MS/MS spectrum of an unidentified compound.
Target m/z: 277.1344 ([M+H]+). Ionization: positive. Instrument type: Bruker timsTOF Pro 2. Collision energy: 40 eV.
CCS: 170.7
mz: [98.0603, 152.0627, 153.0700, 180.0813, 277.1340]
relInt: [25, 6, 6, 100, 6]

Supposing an [M+H]+ ion, M works out to 277.1344 - 1.0073 = 276.1271 Da.
Of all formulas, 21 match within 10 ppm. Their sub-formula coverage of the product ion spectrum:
C18H16N2O +3.1 ppm, 100%
C8H14F2N8O +4.6 ppm, 100%
C10H20N4O3S +5.5 ppm, 100%
C11H13FN8 +8.7 ppm, 82%
Tied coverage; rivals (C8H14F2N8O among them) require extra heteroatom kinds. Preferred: C18H16N2O, +3.1 ppm, RDBE 12.
So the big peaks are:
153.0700 C12H9+, loss of C6H8N2O
152.0627 C12H8+, loss of C6H9N2O
Annotated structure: 2-{[1,1'-biphenyl]-4-yl}-6-ethyl-3,4-dihydropyrimidin-4-one (C18H16N2O), CCc1cc(=O)[nH]c(-c2ccc(-c3ccccc3)cc2)n1
